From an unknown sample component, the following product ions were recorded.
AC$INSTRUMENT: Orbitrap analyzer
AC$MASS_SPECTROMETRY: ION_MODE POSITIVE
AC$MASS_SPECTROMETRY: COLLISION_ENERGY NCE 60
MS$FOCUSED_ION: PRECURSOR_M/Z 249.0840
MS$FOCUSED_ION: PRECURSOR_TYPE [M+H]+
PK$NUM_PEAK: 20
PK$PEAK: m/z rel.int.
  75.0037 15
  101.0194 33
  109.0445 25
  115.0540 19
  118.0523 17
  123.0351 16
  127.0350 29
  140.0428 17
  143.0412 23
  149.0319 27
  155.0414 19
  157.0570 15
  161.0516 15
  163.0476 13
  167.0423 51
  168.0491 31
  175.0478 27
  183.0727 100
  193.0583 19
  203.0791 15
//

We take [M+H]+, so the intact neutral weighs 249.0840 - 1.0073 = 248.0767 Da.
Exam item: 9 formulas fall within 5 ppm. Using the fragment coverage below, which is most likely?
C8H16N4OS2 +0.7 ppm, 71%
C10H11F3N2O2 -2.2 ppm, 96%
C7H12N4O6 +4.2 ppm, 71%
C11H15F2O2P -4.2 ppm, 93%
Discriminating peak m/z 118.0523: C10H11F3N2O2 explains as C7H6N2+; C11H15F2O2P has no candidate.
Assigned: C10H11F3N2O2; ppm error -2.2; rings + double bonds 5.
Consistent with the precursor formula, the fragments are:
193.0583 C7H8F3N2O+, loss of C3H4O
183.0727 C9H9F2N2+, loss of CH3FO2
175.0478 C7H6F3N2+, loss of C3H6O2
168.0491 C8H6F2N2+, loss of C2H6FO2
167.0423 C5H6F3N2O+, loss of C5H6O
149.0319 C5H4F3N2+, loss of C5H8O2
143.0412 C6H5F2N2+, loss of C4H7FO2
Fragmentation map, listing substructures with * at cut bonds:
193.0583 *C(=O)C(C)n1nc(C(F)(F)F)cc1*
175.0478 *n1nc(C(F)(F)F)cc1C1CC1
Answer: C10H11F3N2O2, CC(C(=O)O)n1nc(C(F)(F)F)cc1C1CC1
Isomeric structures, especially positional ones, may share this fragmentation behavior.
